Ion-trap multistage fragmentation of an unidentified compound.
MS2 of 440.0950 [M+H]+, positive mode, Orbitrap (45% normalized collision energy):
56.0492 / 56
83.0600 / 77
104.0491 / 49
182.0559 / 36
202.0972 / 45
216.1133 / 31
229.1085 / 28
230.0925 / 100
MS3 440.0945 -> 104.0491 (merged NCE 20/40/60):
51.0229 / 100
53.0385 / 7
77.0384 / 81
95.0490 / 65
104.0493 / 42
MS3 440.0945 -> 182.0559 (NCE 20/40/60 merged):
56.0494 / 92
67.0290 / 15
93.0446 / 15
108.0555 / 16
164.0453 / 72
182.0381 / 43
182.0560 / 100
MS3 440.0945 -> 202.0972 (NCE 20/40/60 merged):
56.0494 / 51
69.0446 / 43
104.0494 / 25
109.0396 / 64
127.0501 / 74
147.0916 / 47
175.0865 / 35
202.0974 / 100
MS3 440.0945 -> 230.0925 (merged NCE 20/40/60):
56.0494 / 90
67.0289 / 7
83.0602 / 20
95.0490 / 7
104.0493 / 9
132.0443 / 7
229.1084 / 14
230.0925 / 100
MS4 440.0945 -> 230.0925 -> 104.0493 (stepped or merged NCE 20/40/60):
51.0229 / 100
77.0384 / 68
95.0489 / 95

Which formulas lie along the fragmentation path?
C21H19ClN5O2S+ -(C14H13ClN4O2S)-> C7H6N+
Q: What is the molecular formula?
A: C21H18ClN5O2S
Q: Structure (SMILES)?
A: C(=NN1C(=O)CSC1=Nc1c(C)n(C)n(-c2ccccc2)c1=O)c1ccccc1Cl
